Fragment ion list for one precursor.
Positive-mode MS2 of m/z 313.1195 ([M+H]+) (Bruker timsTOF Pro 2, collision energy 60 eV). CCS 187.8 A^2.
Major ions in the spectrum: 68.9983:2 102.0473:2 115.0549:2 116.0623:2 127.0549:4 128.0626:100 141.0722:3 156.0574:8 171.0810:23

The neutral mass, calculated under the [M+H]+ assumption, is 313.1195 - 1.0073 = 312.1122 Da.
We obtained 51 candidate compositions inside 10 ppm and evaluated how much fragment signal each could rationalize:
C14H17FN2O5 +0.2 ppm, 100%
C17H16N2O4 +3.9 ppm, 98%
C12H14F2N6O2 -7.7 ppm, 100%
Coverage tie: C17H16N2O4 and C14H17FN2O5. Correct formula C17H16N2O4, mass error +3.9 ppm, RDBE 11.
Fragment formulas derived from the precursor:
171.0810 C12H11O+, loss of C5H6N2O3
156.0574 C11H8O+, loss of C6H9N2O3
128.0626 C10H8+, loss of C7H9N2O4
127.0549 C10H7+, loss of C7H10N2O4
Here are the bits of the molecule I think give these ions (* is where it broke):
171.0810 *Cc1ccc2cc(OC)ccc2c1
156.0574 *c1ccc2cc(OC)ccc2c1
128.0626 *c1ccc2cc(*)ccc2c1
127.0549 *c1ccc2cc(*)ccc2c1
The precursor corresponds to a C17H16N2O4 species with structure COc1ccc2cc(CNC(=O)c3cc(=O)n(C)o3)ccc2c1.
